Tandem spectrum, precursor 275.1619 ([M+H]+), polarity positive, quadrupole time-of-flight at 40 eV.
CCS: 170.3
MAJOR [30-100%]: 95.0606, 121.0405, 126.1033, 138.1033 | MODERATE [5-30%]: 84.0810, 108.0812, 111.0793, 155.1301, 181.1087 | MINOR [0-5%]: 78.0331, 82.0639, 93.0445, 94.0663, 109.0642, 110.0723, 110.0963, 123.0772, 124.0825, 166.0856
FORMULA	C13H18N6O
SMILES	C(C)(C)c1nnc(CNC(=O)Nc2ccncc2)n1C
